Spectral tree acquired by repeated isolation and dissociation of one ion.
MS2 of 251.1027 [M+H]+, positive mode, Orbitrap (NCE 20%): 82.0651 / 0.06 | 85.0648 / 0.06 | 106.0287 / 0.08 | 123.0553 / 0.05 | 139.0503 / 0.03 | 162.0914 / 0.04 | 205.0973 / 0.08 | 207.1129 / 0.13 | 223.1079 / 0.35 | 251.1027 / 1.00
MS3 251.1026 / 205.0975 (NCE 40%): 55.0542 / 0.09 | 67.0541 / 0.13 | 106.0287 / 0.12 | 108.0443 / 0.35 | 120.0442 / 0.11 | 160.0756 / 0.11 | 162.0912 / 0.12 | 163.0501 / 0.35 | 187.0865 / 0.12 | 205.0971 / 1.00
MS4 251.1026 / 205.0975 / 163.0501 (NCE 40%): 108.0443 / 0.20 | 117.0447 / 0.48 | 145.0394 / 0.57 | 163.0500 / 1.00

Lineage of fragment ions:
C12H15N2O4+, minus CH2O2 gives C11H13N2O2+, minus C3H6 gives C8H7N2O2+
Which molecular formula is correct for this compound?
C12H14N2O4
Compound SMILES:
n1ccc(C(=O)NCC2CCCO2)cc1C(=O)O
